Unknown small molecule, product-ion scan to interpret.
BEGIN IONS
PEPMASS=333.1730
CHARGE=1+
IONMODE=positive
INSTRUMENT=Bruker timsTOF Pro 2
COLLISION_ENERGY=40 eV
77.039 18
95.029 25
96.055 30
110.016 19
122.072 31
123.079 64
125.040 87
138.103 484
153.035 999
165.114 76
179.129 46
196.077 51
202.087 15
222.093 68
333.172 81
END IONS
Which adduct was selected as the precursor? [M+H]+. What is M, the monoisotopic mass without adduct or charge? 332.1649. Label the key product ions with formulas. 222.093 C12H13FNO2+; 165.114 C8H13N4+; 153.035 C8H6FO2+; 138.103 C7H12N3+; 125.040 C7H6FO+. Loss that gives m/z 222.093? C5H9N3. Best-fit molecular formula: C17H21FN4O2. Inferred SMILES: CC(C)c1nnc2n1CCN(C(=O)c1cccc(OC)c1F)C2C. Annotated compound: 7-(2-fluoro-3-methoxybenzoyl)-8-methyl-3-(propan-2-yl)-5H,6H,7H,8H-[1,2,4]triazolo[4,3-a]pyrazine.
